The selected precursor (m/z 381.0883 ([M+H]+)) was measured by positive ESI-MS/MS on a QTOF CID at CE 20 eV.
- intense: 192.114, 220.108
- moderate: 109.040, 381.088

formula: C17H18Cl2N4O2
smiles: C1CCCN(C(=O)c2ccnn2C)C1C(=O)Nc1ccc(Cl)cc1Cl
